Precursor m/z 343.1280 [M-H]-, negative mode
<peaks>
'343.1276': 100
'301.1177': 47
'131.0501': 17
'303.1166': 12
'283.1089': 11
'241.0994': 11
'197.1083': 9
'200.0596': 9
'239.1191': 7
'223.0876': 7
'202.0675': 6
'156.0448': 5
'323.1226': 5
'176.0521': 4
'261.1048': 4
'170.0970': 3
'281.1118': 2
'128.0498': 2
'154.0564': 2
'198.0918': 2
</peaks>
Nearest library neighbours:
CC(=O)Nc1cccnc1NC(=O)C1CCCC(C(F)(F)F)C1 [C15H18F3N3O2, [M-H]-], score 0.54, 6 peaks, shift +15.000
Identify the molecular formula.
C16H19F3N2O3
What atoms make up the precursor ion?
C16H18F3N2O3-
Formula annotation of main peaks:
303.1166 C16H16FN2O3-; 301.1177 C14H16F3N2O2-; 131.0501 C9H7O-
Which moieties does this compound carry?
amide, alcohol, benzene ring, pyrrolidine, trifluoromethyl
Translate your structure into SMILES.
CC(=O)N1CC(O)CC1C(=O)NC(c1cccc(C)c1)C(F)(F)F
Instrument:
Bruker timsTOF Pro 2
Energy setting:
20/40/60 eV combined
CCS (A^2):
175.6
